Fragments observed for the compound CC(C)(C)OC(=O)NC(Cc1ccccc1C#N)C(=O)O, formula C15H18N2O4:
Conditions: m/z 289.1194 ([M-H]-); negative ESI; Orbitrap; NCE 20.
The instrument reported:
- 41.998 = 3
- 128.050 = 6
- 172.039 = 100
- 215.045 = 26
